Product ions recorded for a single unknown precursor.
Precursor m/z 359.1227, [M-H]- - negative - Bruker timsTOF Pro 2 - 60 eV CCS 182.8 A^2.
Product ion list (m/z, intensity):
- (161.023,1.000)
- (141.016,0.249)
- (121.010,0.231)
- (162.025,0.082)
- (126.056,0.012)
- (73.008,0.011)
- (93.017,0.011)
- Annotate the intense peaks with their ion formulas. 161.023 C7H4F3O-, 141.016 C7H3F2O-
- What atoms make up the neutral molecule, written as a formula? C16H19F3N2O4
- Propose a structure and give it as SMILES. O=C(CN1CCCC1C(=O)O)NCCOc1ccc(C(F)(F)F)cc1
- Structure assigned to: 1-[({2-[4-(trifluoromethyl)phenoxy]ethyl}carbamoyl)methyl]pyrrolidine-2-carboxylic acid
